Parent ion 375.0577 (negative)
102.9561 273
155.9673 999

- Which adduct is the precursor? [M-H]-
- Determine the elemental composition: C18H17ClN2O3S
- Name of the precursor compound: ETHYL 4-{2-CHLORO-4-ETHYL-4H-THIENO[3,2-B]PYRROLE-5-AMIDO}BENZOATE
- Predicted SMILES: s1c(Cl)cc2c1cc(C(=O)Nc1ccc(C(=O)OCC)cc1)n2CC
- MS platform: Orbitrap ID-X
- Energy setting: NCE 45%
